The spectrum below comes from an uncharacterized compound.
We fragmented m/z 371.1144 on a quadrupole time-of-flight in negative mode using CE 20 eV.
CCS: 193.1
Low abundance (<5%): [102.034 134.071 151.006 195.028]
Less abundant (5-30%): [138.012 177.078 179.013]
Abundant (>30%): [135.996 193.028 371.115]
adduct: [M-H]-
formula: C16H17ClN8O
groups: amide, benzene ring, aryl chloride
smiles: Cc1nc2n(n1)CC(NC(=O)Cn1nnc(-c3ccc(Cl)cc3)n1)CC2
